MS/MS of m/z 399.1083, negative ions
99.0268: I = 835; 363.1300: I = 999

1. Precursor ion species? [M+Cl]-
2. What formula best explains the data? C17H24N4OS2
3. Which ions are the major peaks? 99.0268 C5H7S-
4. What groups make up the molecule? amide, tertiary amine, piperidine, thiophene
5. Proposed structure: CCCc1nnsc1C(=O)NCCN1CCC(c2cccs2)CC1
6. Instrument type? Orbitrap ID-X
7. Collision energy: 15% (normalized)
